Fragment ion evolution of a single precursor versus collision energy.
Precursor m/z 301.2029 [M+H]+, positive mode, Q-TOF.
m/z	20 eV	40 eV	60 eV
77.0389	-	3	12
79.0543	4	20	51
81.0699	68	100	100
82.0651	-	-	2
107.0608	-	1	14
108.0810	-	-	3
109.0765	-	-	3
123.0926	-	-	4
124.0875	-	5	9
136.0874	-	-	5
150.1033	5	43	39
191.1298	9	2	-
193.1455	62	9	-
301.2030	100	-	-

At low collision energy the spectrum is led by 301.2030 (C17H25N4O+); at high energy, 81.0699 (C6H9+) takes over.
{"fragments": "193.1455 C10H17N4+, 150.1033 C8H12N3+, 107.0608 C6H7N2+, 81.0699 C6H9+, 79.0543 C6H7+, 77.0389 C6H5+", "formula": "C17H24N4O", "smiles": "Cc1cc(C)nc(N2CCN(C(=O)C3(C)C=CCC3)CC2)n1", "name": "4,6-dimethyl-2-[4-(1-methylcyclopent-2-ene-1-carbonyl)piperazin-1-yl]pyrimidine"}
